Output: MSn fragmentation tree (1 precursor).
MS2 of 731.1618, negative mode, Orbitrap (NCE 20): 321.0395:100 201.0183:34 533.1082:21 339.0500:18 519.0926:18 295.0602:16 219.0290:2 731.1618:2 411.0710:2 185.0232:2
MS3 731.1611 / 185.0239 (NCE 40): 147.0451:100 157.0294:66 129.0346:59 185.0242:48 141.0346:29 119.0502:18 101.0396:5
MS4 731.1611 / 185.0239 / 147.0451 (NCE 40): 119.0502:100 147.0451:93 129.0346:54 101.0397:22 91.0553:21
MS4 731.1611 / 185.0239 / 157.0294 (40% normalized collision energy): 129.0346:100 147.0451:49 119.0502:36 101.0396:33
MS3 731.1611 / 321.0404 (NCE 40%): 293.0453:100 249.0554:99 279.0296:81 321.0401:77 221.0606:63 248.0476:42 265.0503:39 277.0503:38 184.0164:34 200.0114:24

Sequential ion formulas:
C37H31O16-, minus C26H26O13 gives C11H5O3-, minus CO gives C10H5O2-
C37H31O16-, minus C19H22O10 gives C18H9O6-
adduct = [M-H]-
formula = C37H32O16
name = 9'-Methyl lithospermate B
smiles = COC(=O)C(Cc1ccc(O)c(O)c1)OC(=O)C=Cc1ccc(O)c2c1C(C(=O)OC(Cc1ccc(O)c(O)c1)C(=O)O)C(c1ccc(O)c(O)c1)O2
